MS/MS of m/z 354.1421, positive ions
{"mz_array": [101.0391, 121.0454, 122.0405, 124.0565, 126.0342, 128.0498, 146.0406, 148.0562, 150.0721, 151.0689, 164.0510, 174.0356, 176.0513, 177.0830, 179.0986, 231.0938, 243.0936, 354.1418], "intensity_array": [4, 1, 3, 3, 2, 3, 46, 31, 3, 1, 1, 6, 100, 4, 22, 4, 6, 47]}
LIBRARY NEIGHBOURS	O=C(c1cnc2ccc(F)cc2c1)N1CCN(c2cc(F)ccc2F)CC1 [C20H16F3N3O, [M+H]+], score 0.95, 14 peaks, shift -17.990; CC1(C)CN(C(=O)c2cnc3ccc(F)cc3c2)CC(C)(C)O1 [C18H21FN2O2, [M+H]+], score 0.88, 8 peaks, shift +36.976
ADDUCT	[M+H]+
CANDIDATE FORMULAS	C20H17F2N3O (+2.4 ppm), C14H28ClN3OS2 (-4.0 ppm), C11H21ClFN7O3 (-8.6 ppm), C12H24ClF4N3S (+9.2 ppm); 66 CHNOPSFCl formulas within 10 ppm
FORMULA	C20H17F2N3O
PRECURSOR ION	C20H18F2N3O+
FRAGMENTS	243.0936 C14H12FN2O+, 176.0513 C10H7FNO+, 174.0356 C10H5FNO+, 148.0562 C9H7FN+, 146.0406 C9H5FN+
RDBE	13
SMILES	C1CN(C(=O)c2cnc3ccc(F)cc3c2)CCN1c1ccccc1F
INSTRUMENT	Bruker timsTOF Pro 2
COLLISION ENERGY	20/40/60 eV combined
CCS	189.4
